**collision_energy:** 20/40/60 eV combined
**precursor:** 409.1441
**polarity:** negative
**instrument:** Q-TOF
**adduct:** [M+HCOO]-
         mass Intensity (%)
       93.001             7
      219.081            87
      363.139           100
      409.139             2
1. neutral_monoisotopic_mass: 364.1457
2. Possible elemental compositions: C18H24N2O4S (+0.6 ppm), C19H20N6S (-3.1 ppm), C19H25O5P (+5.3 ppm), C14H20N8O2S (+8.0 ppm); 89 CHNOPSFCl formulas within 10 ppm
3. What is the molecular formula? C18H24N2O4S
4. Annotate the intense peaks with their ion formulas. 363.139 C18H23N2O4S-; 219.081 C8H15N2O3S-; 93.001 C2H5O2S-
5. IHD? 8
6. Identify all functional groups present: sulfone, urea, benzene ring, piperidine, furan
7. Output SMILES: CCS(=O)(=O)C1CCN(C(=O)NCc2c(C)oc3ccccc23)CC1
